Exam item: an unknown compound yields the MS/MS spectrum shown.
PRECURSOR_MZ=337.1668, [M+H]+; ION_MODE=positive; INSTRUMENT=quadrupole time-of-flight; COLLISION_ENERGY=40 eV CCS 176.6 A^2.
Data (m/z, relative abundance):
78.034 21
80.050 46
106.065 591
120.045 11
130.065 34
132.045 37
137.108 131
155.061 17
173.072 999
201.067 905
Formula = C19H20N4O2
Smiles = CC(c1ccccn1)N(C)C(=O)CCc1nc2ccccc2c(=O)[nH]1
